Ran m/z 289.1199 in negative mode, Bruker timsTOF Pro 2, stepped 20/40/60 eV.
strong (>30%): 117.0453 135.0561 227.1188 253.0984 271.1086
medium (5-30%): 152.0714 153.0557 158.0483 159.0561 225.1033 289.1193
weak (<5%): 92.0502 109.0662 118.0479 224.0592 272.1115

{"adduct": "[M-H]-", "precursor_ion": "C15H17N2O4-", "neutral_losses": "H2O (water) to 271.1086", "formula": "C15H18N2O4", "smiles": "NC(=O)c1ccccc1NC(=O)CC1(C(=O)O)CCCC1"}
